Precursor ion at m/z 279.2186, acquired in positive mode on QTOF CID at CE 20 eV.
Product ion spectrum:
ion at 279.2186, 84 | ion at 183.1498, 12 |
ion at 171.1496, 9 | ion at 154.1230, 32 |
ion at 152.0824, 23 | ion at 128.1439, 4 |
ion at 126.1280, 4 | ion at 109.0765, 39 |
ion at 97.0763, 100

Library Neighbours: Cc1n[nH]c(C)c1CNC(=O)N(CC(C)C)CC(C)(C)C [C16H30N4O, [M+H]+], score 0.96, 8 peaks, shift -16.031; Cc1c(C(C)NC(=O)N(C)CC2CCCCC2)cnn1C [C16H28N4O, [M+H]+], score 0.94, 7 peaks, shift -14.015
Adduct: [M+H]+
Neutral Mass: 278.2107
Formula: C15H26N4O
Precursor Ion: C15H27N4O+
Fragments: 183.1498 C10H19N2O+; 154.1230 C9H16NO+; 152.0824 C7H10N3O+; 109.0765 C6H9N2+; 97.0763 C5H9N2+
Smiles: CC1CCN(C(=O)NCc2c(C)n[nH]c2C)CC(C)C1
